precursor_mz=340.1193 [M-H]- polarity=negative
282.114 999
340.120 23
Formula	C19H19NO5
Precursor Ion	C19H18NO5-
Fragments	282.114 C17H16NO3-
Smiles	Cc1cccc2c1CC(NC(=O)c1ccc(OCC(=O)O)cc1)CO2
Instrument	Bruker timsTOF Pro 2
Collision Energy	20 eV
Ccs	198.7
